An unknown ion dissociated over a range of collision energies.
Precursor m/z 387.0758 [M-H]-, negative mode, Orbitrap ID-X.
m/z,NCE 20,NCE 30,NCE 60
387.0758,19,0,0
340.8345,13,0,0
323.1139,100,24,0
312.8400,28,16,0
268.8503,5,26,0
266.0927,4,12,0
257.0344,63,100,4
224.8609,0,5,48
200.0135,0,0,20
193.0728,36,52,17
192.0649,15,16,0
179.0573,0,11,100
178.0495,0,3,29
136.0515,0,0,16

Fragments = 257.0344 C8H9N4O4S-, 193.0728 C8H9N4O2-, 192.0649 C8H8N4O2-, 179.0573 C7H7N4O2-, 178.0495 C7H6N4O2-
Formula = C17H16N4O5S
Smiles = Cn1c(=O)c2c(nc(S(C)(=O)=O)n2C)n(CC#Cc2cccc(O)c2)c1=O
